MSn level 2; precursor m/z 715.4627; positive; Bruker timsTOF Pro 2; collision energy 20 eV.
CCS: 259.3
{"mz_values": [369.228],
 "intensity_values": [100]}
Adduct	[2M+Na]+
Neutral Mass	346.2369
Formula	C19H30N4O2
